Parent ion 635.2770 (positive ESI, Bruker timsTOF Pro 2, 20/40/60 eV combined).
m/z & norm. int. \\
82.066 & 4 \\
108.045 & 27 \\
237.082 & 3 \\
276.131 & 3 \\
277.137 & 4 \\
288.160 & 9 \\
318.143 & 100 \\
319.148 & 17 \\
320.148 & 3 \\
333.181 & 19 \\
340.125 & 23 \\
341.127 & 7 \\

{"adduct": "[2M+H]+", "formula": "C14H18F3N3O2", "fragments": "108.045 C6H6NO+, 82.066 C5H8N+", "smiles": "CC(=O)N1CC(NC(=O)c2[nH]ccc2C)CCC1C(F)(F)F"}
